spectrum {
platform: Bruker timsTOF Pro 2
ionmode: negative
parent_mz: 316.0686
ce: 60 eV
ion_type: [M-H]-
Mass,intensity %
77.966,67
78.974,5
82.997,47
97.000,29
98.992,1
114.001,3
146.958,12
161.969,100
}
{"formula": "C13H19NO4S2", "smiles": "C1(NS(=O)(=O)c2ccsc2)CCCCCCC1C(=O)O"}
